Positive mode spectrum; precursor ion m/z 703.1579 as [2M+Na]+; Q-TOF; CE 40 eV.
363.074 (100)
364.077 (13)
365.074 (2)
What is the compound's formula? C13H16N4O5S
